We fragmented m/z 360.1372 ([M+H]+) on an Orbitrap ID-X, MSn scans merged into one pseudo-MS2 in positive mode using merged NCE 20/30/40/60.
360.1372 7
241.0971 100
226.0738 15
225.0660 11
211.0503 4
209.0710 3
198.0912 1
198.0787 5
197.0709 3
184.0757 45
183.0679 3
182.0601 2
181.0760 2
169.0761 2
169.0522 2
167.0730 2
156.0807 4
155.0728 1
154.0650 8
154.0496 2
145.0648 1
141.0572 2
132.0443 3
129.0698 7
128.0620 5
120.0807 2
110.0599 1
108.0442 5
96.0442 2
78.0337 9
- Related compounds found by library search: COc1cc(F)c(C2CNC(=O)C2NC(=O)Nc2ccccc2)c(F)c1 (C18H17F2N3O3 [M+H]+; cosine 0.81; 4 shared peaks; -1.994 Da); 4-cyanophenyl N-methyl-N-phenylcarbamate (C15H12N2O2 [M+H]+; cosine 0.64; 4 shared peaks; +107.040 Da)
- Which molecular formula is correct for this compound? C18H21N3O3S
- Which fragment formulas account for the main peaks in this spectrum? 241.0971 C14H13N2O2+; 226.0738 C13H10N2O2+; 225.0660 C13H9N2O2+; 211.0503 C12H7N2O2+; 198.0787 C12H10N2O+; 197.0709 C12H9N2O+; 108.0442 C6H6NO+; 78.0337 C5H4N+
- SMILES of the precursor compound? COc1cccnc1C(=O)Nc1cccc(CN=S2(=O)CCCC2)c1
